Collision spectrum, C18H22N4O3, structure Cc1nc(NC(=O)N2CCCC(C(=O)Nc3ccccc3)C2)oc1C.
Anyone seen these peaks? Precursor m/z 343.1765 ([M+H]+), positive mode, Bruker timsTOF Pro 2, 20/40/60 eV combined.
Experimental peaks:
• 69.9935 , 5
• 84.0818 , 29 (C5H10N+)
• 96.0450 , 7 (C5H6NO+)
• 112.0764 , 19 (C6H10NO+)
• 120.0451 , 2 (C7H6NO+)
• 139.0509 , 41 (C6H7N2O2+)
• 176.1080 , 3 (C11H14NO+)
• 187.1236 , 3 (C12H15N2+)
• 205.1347 , 100 (C12H17N2O+)
